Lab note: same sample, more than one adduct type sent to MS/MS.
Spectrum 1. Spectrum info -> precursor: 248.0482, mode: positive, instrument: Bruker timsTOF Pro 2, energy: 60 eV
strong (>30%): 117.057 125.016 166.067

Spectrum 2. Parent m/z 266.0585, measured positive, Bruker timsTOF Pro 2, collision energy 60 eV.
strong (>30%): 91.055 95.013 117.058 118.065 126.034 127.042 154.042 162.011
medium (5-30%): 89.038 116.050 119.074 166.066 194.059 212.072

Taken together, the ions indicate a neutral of 265.0515 from 248.0482 as [M+H-H2O]+; 265.0512 from 266.0585 as [M+H]+.
FORMULA	C13H12ClNO3
FRAGMENTS	from the [M+H]+ precursor, 162.011 C9H5ClN+; 127.042 C9H5N+; 118.065 C8H8N+; 117.058 C8H7N+; 91.055 C7H7+
SMILES	O=C(O)C1(C(=O)N2CCc3c(Cl)cccc32)CC1
